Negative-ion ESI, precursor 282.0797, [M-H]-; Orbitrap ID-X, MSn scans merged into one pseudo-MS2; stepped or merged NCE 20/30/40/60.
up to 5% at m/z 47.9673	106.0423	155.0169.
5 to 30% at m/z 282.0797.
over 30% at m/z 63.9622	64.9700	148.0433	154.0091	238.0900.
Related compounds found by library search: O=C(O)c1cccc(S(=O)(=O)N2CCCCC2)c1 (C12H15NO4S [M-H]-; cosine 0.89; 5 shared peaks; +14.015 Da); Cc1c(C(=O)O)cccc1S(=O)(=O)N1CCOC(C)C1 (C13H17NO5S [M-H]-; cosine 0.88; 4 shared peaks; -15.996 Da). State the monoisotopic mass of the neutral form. 283.0878. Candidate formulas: C6H12ClF2N9 (-0.9 ppm), C14H18FNS2 (+1.8 ppm), C16H14ClN3 (-2.3 ppm), C13H17NO4S (-3.0 ppm), C11H11F2N5O2 (-3.9 ppm); 13 CHNOPSFCl formulas within 5 ppm. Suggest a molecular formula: C13H17NO4S. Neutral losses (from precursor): CO2 (carbon dioxide) to 238.0900. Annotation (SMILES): Cc1ccc(S(=O)(=O)N2CCCCC2)cc1C(=O)O.
